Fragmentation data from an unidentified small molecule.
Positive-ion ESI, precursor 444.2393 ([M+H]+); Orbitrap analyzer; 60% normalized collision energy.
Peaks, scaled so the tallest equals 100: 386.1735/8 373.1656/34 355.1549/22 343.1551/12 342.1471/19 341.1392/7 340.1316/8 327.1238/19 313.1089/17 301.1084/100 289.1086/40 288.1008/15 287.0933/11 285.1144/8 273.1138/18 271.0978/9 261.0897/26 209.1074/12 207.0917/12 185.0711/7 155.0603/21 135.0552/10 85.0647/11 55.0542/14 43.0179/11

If [M+H]+ is correct, the neutral compound is 444.2393 - 1.0073 = 443.2320 Da.
5 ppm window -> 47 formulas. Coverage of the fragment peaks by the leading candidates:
C22H34FNO7 +0.2 ppm, 80%
C26H29N5O2 -0.2 ppm, 100%
C17H31FN9O2P -0.5 ppm, 89%
C20H36F3NO4S +0.7 ppm, 84%
C21H30ClN9 +1.7 ppm, 88%
Record: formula C26H29N5O2; mass accuracy -0.2 ppm; RDBE 15; chosen by fragment support.
Candidate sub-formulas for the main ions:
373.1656 C22H21N4O2+, loss of C4H9N
355.1549 C22H19N4O+, loss of C4H11NO
301.1084 C18H13N4O+, loss of C8H17NO
289.1086 C17H13N4O+, loss of C9H17NO
155.0603 C10H7N2+, loss of C16H23N3O2
Everything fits Crenolanib, C26H29N5O2, SMILES CC1(COc2ccc3c(c2)ncn3-c2ccc3cccc(N4CCC(N)CC4)c3n2)COC1.
